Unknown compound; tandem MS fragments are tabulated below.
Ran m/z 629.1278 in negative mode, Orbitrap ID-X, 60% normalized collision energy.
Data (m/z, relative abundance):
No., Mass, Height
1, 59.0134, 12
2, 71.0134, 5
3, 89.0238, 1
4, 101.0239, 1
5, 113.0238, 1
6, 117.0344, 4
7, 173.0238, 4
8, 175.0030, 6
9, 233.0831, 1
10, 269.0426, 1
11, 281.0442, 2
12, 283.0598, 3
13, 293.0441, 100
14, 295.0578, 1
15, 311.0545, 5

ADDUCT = [M+Cl]-
FORMULA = C27H30O15
SMILES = O=c1cc(-c2ccc(O)cc2)oc2c(C3OC(CO)C(O)C(O)C3O)c(O)c(C3OC(CO)C(O)C(O)C3O)c(O)c12
NAME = Vicenin 2
REPORTED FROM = Passiflora incarnata, Citrus reticulata, Citrus deliciosa, Vicia faba and others
